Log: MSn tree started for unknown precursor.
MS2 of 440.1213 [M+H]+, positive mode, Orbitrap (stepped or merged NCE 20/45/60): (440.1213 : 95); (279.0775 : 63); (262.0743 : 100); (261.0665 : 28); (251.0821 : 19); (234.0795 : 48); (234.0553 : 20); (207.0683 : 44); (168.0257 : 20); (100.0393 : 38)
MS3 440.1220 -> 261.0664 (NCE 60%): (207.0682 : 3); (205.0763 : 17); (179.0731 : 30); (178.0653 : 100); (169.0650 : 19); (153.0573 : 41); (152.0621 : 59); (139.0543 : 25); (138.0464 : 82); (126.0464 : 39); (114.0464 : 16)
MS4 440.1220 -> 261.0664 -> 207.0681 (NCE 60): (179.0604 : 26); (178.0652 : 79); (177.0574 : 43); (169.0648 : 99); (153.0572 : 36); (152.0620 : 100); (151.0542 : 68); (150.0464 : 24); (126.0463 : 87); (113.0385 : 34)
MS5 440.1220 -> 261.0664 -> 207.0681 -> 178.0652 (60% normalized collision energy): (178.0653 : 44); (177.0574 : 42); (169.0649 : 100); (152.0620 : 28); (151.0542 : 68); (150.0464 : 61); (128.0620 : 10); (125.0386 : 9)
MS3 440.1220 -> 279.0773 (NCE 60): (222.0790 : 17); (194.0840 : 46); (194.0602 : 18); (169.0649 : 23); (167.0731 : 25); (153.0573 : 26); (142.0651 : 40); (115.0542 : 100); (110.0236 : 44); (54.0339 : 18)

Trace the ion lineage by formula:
C23H17F3N3O3+ -(C7H6F3N)-> C16H11N2O3+
formula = C23H16F3N3O3
smiles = O=C(Nc1cccc(C(F)(F)F)c1)c1cccc2cc(Oc3cc(CO)ncn3)ccc12
